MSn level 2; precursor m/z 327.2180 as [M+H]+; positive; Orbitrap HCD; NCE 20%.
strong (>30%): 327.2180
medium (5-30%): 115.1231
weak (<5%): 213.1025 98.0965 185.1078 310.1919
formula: C19H26N4O
fragments: 213.1025 C13H13N2O+, 115.1231 C6H15N2+
smiles: n1(-c2ccc(CC(=O)N3CC(CN)CC3C)cc2)nc(C)cc1C
